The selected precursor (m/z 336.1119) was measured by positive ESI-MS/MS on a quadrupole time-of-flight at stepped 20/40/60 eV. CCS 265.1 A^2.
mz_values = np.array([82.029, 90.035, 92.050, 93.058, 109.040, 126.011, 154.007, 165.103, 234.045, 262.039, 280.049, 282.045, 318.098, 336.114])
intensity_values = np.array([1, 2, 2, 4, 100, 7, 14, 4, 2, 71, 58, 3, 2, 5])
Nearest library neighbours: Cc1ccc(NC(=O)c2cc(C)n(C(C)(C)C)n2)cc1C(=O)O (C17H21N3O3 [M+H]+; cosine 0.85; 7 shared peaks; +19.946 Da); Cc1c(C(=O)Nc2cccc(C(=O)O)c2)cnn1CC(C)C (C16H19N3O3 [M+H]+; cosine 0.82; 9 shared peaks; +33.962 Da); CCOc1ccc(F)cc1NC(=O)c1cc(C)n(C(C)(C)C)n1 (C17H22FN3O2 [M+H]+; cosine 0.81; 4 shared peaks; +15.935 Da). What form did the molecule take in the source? [M+H]+. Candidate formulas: C15H23Cl2NO3 (-2.6 ppm), C16H18ClN3O3 (+2.8 ppm), C12H16F3N5OS (+5.5 ppm), C19H14FN3O2 (-7.1 ppm), C15H15F2N5S (+9.0 ppm); 74 CHNOPSFCl formulas within 10 ppm. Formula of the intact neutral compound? C16H18ClN3O3. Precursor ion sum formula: C16H19ClN3O3+. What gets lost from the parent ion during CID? C4H8 (butene) to 280.049. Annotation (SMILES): n1(C(C)(C)C)ncc(C(=O)Nc2ccc(Cl)c(C(=O)O)c2)c1C.
